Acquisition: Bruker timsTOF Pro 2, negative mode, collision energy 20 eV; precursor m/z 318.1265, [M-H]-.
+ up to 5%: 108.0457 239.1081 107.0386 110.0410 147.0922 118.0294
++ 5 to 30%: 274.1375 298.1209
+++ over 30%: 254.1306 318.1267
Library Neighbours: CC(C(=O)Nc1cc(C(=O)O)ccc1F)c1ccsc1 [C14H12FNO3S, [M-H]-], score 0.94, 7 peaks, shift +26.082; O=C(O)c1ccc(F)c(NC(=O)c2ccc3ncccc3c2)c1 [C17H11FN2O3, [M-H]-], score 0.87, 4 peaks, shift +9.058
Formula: C16H18FN3O3
Rdbe: 9
Smiles: Cc1nn(C)c(C)c1C(C)C(=O)Nc1cc(C(=O)O)ccc1F
